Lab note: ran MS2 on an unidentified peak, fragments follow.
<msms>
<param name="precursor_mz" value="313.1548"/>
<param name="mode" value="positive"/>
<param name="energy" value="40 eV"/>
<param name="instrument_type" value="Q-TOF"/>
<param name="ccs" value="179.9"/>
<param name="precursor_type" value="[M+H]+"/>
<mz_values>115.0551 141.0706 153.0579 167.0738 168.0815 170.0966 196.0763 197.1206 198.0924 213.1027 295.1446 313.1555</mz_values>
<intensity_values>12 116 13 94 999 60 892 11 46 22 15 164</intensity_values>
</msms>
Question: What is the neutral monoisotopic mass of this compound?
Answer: 312.1474
Question: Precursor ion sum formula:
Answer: C18H21N2O3+
Question: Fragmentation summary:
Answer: 196.0763 C13H10NO+, 168.0815 C12H10N+, 167.0738 C12H9N+
Question: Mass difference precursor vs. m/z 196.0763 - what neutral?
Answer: C5H11NO2
Question: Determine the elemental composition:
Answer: C18H20N2O3
Question: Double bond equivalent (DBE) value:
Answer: 10
Question: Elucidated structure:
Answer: Cc1nc(-c2ccccc2)ccc1C(=O)NCC(C)CC(=O)O
Question: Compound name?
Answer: 3-methyl-4-[(2-methyl-6-phenylpyridin-3-yl)formamido]butanoic acid
